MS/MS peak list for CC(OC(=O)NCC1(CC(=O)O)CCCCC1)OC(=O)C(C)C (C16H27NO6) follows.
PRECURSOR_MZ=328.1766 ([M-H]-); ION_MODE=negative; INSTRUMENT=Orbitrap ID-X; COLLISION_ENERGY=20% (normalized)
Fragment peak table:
41.9981 / 45 = CNO-
87.0447 / 59 = C4H7O2-
196.0974 / 100 = C10H14NO3-
